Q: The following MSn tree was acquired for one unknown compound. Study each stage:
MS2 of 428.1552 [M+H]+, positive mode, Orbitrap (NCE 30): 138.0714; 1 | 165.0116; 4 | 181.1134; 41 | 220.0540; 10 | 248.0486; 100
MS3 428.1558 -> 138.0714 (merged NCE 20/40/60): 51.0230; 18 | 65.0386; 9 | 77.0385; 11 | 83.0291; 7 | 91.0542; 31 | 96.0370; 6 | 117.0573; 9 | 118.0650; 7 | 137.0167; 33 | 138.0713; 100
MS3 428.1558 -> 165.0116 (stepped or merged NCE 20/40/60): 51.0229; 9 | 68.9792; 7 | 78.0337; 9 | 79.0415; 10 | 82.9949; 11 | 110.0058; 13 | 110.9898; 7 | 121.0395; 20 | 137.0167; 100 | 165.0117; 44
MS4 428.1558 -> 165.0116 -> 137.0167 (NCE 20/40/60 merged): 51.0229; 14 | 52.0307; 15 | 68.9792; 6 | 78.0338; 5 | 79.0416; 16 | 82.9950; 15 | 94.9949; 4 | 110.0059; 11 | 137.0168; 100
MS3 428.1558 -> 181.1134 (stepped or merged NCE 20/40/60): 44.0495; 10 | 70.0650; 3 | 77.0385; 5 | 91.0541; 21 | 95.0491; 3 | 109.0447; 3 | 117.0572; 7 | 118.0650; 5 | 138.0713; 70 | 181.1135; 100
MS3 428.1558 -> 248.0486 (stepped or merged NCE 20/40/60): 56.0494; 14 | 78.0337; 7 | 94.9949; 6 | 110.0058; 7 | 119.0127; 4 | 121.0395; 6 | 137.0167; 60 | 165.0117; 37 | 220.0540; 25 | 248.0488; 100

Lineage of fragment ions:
C21H23FN5O2S+ -(C13H14N4O2S)-> C8H9FN+
C21H23FN5O2S+ -(C14H18FN3O)-> C7H5N2OS+ -(CO)-> C6H5N2S+
C21H23FN5O2S+ -(C11H9N3O2S)-> C10H14FN2+
C21H23FN5O2S+ -(C10H13FN2)-> C11H10N3O2S+
Formula: C21H22FN5O2S. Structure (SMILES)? CCc1nc2sc(C(c3ccco3)N3CCN(c4ccccc4F)CC3)c(O)n2n1.
